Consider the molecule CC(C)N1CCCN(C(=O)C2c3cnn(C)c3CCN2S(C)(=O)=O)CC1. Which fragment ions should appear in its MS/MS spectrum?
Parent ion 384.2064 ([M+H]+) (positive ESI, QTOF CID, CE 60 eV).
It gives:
97.076 2.6 <C5H9N2+>
98.084 2.8 <C5H10N2+>
108.069 7.2 <C6H8N2+>
109.077 13.7 <C6H9N2+>
121.077 2.3 <C7H9N2+>
125.108 17.2 <C7H13N2+>
134.072 36.5 <C7H8N3+>
135.080 18.2
136.088 100.0 <C7H10N3+>
140.132 6.2 <C8H16N2+>
187.054 2.6
214.066 49.4
216.081 2.4
CCS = 183.7
